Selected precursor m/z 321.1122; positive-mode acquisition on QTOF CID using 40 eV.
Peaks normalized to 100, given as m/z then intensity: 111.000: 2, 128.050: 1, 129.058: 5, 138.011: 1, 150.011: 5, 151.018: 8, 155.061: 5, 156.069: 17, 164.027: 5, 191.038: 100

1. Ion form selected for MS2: [M+H]+
2. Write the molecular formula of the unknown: C15H17ClN4O2
3. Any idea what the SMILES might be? NC(=O)C1CN(Cc2ccn(-c3ccc(Cl)cc3)n2)CCO1
